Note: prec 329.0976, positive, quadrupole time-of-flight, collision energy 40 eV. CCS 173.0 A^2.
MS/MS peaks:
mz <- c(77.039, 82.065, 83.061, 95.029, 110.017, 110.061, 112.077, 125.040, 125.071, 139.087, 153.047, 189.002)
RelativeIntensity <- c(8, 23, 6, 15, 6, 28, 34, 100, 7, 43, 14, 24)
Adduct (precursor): [M+H]+
Which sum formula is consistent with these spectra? C14H17FN2O4S
What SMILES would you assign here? COc1cc(S(=O)(=O)N(C)Cc2c(C)noc2C)ccc1F
